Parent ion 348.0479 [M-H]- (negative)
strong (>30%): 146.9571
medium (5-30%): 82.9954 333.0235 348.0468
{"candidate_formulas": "C12H11ClF3N5O2 (-0.5 ppm), C15H15N3O3S2 (-0.9 ppm), C10H22Cl2N3O2PS (+1.3 ppm), C9H16N7O2PS2 (+2.1 ppm), C15H7N7O4 (-2.2 ppm); 52 CHNOPSFCl formulas within 5 ppm", "formula": "C15H15N3O3S2", "precursor_ion": "C15H14N3O3S2-", "fragments": "333.0235 C14H11N3O3S2-; 82.9954 C4H3S-", "smiles": "Cc1c(NS(=O)(=O)c2cccs2)c(=O)n(-c2ccccc2)n1C", "instrument": "Orbitrap ID-X", "collision_energy": "NCE 20%"}
